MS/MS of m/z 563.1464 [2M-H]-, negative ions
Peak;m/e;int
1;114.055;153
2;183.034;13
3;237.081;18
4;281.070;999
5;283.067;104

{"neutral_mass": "282.0771", "formula": "C13H15ClN2O3", "fragments": "281.070 C13H14ClN2O3-; 114.055 C5H8NO2-", "smiles": "O=C(CNc1ccccc1Cl)NC1CC(C(=O)O)C1", "instrument": "Bruker timsTOF Pro 2", "collision_energy": "stepped 20/40/60 eV", "ccs": "236.5"}
